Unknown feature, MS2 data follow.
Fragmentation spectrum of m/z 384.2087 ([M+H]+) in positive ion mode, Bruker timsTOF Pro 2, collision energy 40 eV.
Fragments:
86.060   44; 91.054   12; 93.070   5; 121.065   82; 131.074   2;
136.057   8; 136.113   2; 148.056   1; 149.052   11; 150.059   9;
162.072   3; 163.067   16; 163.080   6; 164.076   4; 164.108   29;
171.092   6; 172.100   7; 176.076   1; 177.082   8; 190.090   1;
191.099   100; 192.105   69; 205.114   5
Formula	C22H26FN3O2
Smiles	CN(C)C(=O)COc1ccccc1CN1CCN(C2CC2)c2ccc(F)cc21
Name	2-{2-[(4-cyclopropyl-7-fluoro-1,2,3,4-tetrahydroquinoxalin-1-yl)methyl]phenoxy}-N,N-dimethylacetamide
